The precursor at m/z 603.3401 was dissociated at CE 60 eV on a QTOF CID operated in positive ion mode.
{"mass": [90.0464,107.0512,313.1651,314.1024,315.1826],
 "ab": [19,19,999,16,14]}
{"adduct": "[2M+Na]+", "formula": "C15H22N4O2", "rdbe": "7", "smiles": "CN1CCC(CNC(=O)c2ccnn2C2CCC2)CC1=O"}
